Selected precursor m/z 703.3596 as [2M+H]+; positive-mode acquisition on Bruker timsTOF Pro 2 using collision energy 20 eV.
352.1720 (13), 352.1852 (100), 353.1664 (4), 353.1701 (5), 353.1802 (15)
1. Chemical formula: C21H22FN3O
